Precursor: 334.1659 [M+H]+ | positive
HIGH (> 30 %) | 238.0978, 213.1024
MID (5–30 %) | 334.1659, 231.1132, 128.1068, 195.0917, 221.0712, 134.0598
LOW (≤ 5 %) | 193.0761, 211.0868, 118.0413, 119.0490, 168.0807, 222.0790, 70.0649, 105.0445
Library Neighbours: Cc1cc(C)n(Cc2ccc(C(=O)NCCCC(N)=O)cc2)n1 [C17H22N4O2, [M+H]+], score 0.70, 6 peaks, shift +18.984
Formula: C19H19N5O
Fragments: 238.0978 C14H12N3O+, 221.0712 C14H9N2O+, 213.1024 C13H13N2O+, 195.0917 C13H11N2+, 193.0761 C13H9N2+, 134.0598 C8H8NO+
Rdbe: 13
Groups: amide; benzene ring; pyridine; pyrazole
Smiles: Cc1cc(C)n(Cc2cccc(C(=O)NN=Cc3cccnc3)c2)n1
Name: 3-[(3,5-dimethyl-1H-pyrazol-1-yl)methyl]-N'-(3-pyridinylmethylene)benzohydrazide
Instrument: Orbitrap ID-X
Collision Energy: 30% (normalized)
